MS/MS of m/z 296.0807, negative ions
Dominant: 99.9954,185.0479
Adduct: [M-H]-
Neutral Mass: 297.0880
Candidate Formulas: C13H16ClN3O3 (-0.1 ppm), C14H11F4N3 (-3.1 ppm), C9H17FN3O5P (-3.4 ppm); 18 CHNOPSFCl formulas within 5 ppm
Formula: C13H16ClN3O3
Fragments: 185.0479 C8H10ClN2O-, 99.9954 C4H3ClN-
Smiles: CCCN(C(=O)c1cc(Cl)c[nH]1)C1CC(=O)N(C)C1=O
Instrument: Orbitrap ID-X
Collision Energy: NCE 15/20/60 merged
